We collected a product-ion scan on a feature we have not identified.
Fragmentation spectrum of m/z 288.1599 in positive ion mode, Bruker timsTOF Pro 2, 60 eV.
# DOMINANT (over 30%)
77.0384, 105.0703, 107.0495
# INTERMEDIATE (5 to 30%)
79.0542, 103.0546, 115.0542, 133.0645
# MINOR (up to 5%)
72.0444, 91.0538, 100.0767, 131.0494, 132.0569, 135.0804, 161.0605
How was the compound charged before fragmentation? [M+H-NH3]+. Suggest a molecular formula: C17H24N2O3. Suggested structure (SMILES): CCOc1ccc(CC(CNC(=O)C2CCC2)C(N)=O)cc1.
